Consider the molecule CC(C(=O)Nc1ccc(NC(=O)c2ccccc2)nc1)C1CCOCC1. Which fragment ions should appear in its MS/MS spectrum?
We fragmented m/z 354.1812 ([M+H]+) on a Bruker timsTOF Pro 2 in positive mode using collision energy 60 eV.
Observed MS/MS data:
strong (>30%): 105.0337 [C7H5O+] 77.0387 [C6H5+]
medium (5-30%): 196.0874 [C12H10N3+] 161.0710 [C9H9N2O+] 147.0558 [C8H7N2O+] 121.0397 [C6H5N2O+] 119.0608 [C7H7N2+] 93.0450 [C5H5N2+]
weak (<5%): 199.0863 [C12H11N2O+] 185.0719 [C11H9N2O+] 173.0714 [C10H9N2O+] 95.0858 [C7H11+] 94.0290 92.0497 [C6H6N+] 83.0494 [C5H7O+] 79.0295
Collision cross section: 197.7
